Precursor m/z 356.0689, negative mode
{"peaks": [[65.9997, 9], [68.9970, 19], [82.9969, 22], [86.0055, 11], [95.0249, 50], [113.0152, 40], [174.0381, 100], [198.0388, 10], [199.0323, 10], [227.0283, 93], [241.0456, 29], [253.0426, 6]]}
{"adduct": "[M-H]-", "formula": "C15H14F3N3O2S", "precursor_ion": "C15H13F3N3O2S-", "fragments": "227.0283 C12H7N2OS-, 174.0381 C10H8NS-, 95.0249 C4H3N2O-", "smiles": "Cc1nc(-c2cccs2)ccc1C(=O)NCC(=O)NCC(F)(F)F", "instrument": "Bruker timsTOF Pro 2", "collision_energy": "60 eV", "ccs": "183.5"}
